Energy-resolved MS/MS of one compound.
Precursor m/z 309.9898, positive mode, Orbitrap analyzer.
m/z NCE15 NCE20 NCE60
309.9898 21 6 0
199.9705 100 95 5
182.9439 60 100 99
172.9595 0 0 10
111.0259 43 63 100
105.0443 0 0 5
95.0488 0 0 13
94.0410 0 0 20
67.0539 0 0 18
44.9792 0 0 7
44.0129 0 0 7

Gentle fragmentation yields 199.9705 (C7H7BrNO+) as the main ion, while stronger fragmentation makes 111.0259 (C6H7S+) the main ion.
1. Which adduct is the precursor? [M+H]+
2. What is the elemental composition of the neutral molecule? C13H12BrNOS
3. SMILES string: O=C(NCCc1cccs1)c1ccccc1Br
